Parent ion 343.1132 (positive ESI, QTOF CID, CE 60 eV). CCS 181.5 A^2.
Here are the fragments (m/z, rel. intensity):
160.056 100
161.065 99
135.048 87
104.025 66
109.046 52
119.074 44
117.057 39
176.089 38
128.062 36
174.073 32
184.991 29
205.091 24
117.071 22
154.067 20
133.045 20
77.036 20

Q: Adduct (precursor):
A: [M+H]+
Q: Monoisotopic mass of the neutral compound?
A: 342.1050
Q: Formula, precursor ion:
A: C15H20FN2O4S+
Q: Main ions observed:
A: 176.089 C11H11FN+, 160.056 C10H7FN+, 104.025 C7H4O+
Q: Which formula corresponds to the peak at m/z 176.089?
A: C11H11FN+
Q: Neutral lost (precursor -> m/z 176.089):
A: C4H9NO4S
Q: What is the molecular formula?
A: C15H19FN2O4S
Q: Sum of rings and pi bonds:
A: 7
Q: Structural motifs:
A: amide, alcohol, sulfonamide, benzene ring
Q: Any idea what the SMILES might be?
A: CN(CCO)S(=O)(=O)c1ccc(C(=O)N2CCC=C(F)C2)cc1
